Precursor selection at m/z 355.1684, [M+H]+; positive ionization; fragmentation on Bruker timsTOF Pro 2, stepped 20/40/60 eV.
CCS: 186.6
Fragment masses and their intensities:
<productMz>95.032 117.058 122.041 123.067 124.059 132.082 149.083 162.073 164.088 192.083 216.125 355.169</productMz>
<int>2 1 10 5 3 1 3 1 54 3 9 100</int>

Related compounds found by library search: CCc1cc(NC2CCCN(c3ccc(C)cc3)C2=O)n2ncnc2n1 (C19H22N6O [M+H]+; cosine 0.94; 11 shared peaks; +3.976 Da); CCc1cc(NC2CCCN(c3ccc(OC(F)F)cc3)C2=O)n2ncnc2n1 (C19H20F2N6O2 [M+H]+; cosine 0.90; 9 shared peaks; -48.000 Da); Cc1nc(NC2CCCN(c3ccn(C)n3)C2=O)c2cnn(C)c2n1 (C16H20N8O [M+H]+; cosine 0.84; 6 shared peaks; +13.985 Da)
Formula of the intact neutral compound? C18H19FN6O
Fragment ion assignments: 192.083 C11H11FNO+, 164.088 C10H11FN+, 122.041 C7H5FN+
Neutral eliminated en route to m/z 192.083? C7H9N5
Degrees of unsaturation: 12
Structure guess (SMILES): CCc1cc(NC2CCCN(c3ccccc3F)C2=O)n2ncnc2n1
